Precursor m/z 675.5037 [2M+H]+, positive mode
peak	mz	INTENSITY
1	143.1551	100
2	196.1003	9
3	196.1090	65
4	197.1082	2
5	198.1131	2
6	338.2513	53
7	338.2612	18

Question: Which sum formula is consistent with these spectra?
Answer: C17H31N5O2
Question: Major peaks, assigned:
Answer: 196.1090 C9H14N3O2+; 143.1551 C8H19N2+
Question: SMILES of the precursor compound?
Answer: COCCn1nc(C)c(NC(=O)N2CCN(C)CC2C(C)C)c1C
Question: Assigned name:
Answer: N-[1-(2-methoxyethyl)-3,5-dimethyl-1H-pyrazol-4-yl]-4-methyl-2-(propan-2-yl)piperazine-1-carboxamide
Question: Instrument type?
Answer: Bruker timsTOF Pro 2
Question: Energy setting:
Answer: 40 eV
